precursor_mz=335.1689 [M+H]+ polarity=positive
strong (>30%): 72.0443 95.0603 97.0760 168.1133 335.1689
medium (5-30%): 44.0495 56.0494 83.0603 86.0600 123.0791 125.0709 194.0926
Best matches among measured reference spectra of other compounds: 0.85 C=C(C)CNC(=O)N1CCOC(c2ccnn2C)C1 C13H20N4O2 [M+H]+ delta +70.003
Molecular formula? C14H21F3N4O2
Fragmentation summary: 168.1133 C8H14N3O+; 97.0760 C5H9N2+; 72.0443 C3H6NO+
What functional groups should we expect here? urea; morpholine; pyrazole; trifluoromethyl
Proposed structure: CC(C)C(NC(=O)N1CCOC(c2ccnn2C)C1)C(F)(F)F
Record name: 2-(1-methyl-1H-pyrazol-5-yl)-N-[(2S)-1,1,1-trifluoro-3-methylbutan-2-yl]morpholine-4-carboxamide
MS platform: Orbitrap ID-X
Which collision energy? stepped or merged NCE 20/30/60
